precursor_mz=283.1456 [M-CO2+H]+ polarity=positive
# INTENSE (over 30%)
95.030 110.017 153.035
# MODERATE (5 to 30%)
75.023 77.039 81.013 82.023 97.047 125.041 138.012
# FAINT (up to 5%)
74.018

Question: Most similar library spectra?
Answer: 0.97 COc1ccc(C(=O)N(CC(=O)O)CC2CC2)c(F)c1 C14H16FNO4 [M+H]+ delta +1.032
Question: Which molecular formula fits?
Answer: C15H19FN2O5
Question: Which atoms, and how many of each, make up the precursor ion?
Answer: C14H20FN2O3+
Question: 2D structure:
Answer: COc1ccc(C(=O)N2CC(O)C(N(C)CC(=O)O)C2)c(F)c1
Question: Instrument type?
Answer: Bruker timsTOF Pro 2
Question: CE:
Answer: 60 eV
Question: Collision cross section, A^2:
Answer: 162.6
